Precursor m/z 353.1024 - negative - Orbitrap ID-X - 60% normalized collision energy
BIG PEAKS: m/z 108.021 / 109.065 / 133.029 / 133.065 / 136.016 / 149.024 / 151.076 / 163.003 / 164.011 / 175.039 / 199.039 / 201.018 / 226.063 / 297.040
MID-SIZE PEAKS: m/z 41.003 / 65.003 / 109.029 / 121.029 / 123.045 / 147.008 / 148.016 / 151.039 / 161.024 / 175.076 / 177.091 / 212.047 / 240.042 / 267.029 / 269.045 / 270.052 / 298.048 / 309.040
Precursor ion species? [M-H]-. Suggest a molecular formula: C20H18O6. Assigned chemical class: Phenylpropanoids and polyketides / Isoflavonoids. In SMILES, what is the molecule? CC(C)=CCc1c(O)cc(O)c2c(=O)c(-c3ccc(O)cc3O)coc12. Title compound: 2,3-Dehydrokievitone. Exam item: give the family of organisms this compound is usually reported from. Fabaceae.
